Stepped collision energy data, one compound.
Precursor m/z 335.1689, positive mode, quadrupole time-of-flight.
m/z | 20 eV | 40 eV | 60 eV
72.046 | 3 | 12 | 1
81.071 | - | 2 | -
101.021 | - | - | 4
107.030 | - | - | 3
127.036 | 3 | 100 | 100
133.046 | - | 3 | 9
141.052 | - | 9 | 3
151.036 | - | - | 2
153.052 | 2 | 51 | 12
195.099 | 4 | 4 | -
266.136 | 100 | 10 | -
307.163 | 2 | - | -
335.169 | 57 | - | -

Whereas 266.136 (C15H18F2NO+) is the most intense fragment under gentle conditions, 127.036 (C7H5F2+) prevails under harsh ones.
Adduct	[M+H]+
Fragments	266.136 C15H18F2NO+; 153.052 C9H7F2+; 127.036 C7H5F2+; 72.046 C3H6NO+
Formula	C17H20F2N4O
Smiles	O=C(CCn1ccnn1)NCC1(c2c(F)cccc2F)CCCC1
